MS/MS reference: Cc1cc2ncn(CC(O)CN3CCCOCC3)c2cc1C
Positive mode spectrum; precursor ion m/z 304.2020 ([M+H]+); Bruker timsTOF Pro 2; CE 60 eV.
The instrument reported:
114.092 [1.000] = C6H12NO+
72.081 [0.702] = C4H10N+
86.060 [0.346] = C4H8NO+
70.067 [0.303] = C4H8N+
146.085 [0.176] = C9H10N2+
158.117 [0.156] = C8H16NO2+
131.058 [0.091]
147.093 [0.075] = C9H11N2+
159.093 [0.062] = C10H11N2+
145.077 [0.059] = C9H9N2+
100.077 [0.055] = C5H10NO+
96.082 [0.047] = C6H10N+
90.040 [0.046]
88.076 [0.035] = C4H10NO+
Ion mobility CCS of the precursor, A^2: 178.0
